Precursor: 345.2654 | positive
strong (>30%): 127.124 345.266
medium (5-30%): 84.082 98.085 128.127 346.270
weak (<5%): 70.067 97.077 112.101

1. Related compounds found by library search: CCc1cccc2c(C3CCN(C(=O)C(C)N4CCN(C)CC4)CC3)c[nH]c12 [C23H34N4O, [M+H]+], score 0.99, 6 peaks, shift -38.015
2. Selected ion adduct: [M+H]+
3. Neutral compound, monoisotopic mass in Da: 344.2576
4. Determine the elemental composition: C20H32N4O
5. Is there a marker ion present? 84.082 = tetrahydropyridinium (piperidine type)
6. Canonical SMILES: Cc1ccc(NC2CCN(C(=O)C(C)N3CCN(C)CC3)CC2)cc1
7. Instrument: Bruker timsTOF Pro 2
8. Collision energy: stepped 20/40/60 eV
9. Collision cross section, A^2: 194.1
